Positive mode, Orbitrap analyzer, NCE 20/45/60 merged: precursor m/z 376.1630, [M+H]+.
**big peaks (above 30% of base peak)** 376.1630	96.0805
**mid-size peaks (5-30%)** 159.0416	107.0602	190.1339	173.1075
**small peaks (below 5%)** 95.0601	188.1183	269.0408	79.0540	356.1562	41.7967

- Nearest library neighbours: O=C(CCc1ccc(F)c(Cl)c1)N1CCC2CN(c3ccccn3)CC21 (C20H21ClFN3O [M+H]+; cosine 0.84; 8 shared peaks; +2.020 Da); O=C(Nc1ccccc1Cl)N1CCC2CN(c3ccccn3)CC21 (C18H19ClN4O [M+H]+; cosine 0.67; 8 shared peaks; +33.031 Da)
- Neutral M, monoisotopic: 375.1558
- Deduce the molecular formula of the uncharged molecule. C20H20F3N3O
- Determine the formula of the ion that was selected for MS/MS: C20H21F3N3O+
- Can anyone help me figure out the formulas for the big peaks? 159.0416 C8H6F3+, 107.0602 C6H7N2+, 96.0805 C6H10N+
- Structure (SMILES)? O=C(Cc1cccc(C(F)(F)F)c1)N1CCC2CN(c3ccccn3)CC21
